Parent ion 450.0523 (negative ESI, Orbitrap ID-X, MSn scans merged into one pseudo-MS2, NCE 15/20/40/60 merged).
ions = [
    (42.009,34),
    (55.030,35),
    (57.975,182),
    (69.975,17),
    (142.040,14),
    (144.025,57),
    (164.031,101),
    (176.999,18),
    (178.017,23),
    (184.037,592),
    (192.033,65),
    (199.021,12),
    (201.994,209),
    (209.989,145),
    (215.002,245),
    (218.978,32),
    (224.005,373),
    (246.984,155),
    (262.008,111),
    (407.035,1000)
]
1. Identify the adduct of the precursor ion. [M-H]-
2. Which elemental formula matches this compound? C18H13ClF3N7S
3. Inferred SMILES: Cn1c(SCc2nnnn2-c2ccc(C(F)(F)F)cc2)nnc1-c1ccccc1Cl
